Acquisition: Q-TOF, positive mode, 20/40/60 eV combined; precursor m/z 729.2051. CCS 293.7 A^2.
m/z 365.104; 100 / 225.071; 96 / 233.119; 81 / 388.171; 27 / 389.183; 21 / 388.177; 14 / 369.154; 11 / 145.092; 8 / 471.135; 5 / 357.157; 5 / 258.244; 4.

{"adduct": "[2M+H]+", "neutral_mass": "364.0983", "formula": "C16H14F2N4O4", "precursor_ion": "C32H29F4N8O8+", "smiles": "O=C(O)Cn1ccc(NC(=O)C2CC(=O)N(c3ccc(F)cc3F)C2)n1", "name": "2-{3-[1-(2,4-difluorophenyl)-5-oxopyrrolidine-3-amido]-1H-pyrazol-1-yl}acetic acid"}
